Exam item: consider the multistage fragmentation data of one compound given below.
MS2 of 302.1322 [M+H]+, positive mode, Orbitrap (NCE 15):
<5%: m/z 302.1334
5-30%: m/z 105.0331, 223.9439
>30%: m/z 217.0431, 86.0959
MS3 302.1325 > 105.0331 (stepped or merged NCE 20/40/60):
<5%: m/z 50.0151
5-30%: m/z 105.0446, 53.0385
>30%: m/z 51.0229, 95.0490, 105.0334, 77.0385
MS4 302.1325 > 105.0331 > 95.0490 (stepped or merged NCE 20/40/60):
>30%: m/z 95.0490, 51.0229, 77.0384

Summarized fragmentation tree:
C16H20N3OS+ -(C9H15N3S)-> C7H5O+
Q: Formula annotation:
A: C16H19N3OS
Q: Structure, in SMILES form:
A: C1CCN(Cc2cnc(NC(=O)c3ccccc3)s2)CC1
Q: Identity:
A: N-[5-(piperidin-1-ylmethyl)-1,3-thiazol-2-yl]benzamide
